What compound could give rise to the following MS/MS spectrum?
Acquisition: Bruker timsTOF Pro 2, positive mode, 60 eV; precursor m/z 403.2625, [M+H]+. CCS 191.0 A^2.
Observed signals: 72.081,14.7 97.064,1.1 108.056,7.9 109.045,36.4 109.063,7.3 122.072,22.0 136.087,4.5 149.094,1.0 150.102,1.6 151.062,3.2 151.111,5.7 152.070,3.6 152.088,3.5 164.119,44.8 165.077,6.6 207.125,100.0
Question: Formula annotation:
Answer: C21H31FN6O
Question: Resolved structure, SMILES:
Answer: CN(C)CCN(Cc1ccc(F)cc1)C(=O)NCCc1nnc2n1CCCCC2
